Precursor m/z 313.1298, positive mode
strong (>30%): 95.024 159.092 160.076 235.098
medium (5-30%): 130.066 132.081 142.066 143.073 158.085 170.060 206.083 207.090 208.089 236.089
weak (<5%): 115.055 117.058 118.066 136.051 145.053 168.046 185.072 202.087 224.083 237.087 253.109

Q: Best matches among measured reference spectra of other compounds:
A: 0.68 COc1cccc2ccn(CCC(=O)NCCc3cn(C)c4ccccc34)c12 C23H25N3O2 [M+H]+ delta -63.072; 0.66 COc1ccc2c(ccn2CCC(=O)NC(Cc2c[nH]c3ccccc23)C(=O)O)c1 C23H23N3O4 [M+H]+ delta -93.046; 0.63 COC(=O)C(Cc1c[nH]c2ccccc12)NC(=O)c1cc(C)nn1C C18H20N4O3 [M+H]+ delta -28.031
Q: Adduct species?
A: [M+H]+
Q: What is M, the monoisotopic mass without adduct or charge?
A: 312.1222
Q: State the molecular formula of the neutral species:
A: C16H16N4O3
Q: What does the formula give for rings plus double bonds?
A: 11
Q: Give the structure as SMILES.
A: C(c1c[nH]c2ccccc12)C(NC(=O)c1cc[nH]n1)C(=O)OC
Q: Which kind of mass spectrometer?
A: Bruker timsTOF Pro 2
Q: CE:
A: 40 eV
Q: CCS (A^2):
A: 166.6
